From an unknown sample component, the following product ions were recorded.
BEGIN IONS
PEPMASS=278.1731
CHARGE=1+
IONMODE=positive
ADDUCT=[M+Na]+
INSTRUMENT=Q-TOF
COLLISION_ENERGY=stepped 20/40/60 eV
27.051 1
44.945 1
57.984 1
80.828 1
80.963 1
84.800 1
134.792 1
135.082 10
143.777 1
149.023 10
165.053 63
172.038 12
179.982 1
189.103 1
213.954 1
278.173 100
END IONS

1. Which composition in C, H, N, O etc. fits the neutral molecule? C14H25NO3
2. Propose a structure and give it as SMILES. CC1CCC(C)N(C(=O)CC(C)(C)CC(=O)O)C1
